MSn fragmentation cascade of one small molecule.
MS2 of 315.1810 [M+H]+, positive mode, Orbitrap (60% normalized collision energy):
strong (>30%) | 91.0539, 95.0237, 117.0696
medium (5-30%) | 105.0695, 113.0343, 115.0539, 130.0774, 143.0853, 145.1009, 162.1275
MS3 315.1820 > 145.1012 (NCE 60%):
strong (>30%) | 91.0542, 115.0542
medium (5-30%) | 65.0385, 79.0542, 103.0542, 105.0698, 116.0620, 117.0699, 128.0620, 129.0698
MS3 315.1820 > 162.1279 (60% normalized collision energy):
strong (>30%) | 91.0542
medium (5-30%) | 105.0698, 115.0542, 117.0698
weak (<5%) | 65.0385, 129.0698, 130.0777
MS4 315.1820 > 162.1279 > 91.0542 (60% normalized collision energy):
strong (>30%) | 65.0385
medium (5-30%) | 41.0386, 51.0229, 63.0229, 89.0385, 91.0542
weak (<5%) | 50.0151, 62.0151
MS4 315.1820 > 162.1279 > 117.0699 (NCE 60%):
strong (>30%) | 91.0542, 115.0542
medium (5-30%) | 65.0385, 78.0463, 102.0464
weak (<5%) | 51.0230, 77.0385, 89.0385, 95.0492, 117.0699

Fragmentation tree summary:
C17H23N4O2+ -(C6H10N4O2)-> C11H13+
C17H23N4O2+ -(C6H7N3O2)-> C11H16N+ -(C4H9N)-> C7H7+
C17H23N4O2+ -(C6H7N3O2)-> C11H16N+ -(C2H7N)-> C9H9+
{"formula": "C17H22N4O2", "smiles": "COc1nn(C)cc1NC(=O)N1CCC(Cc2ccccc2)C1"}
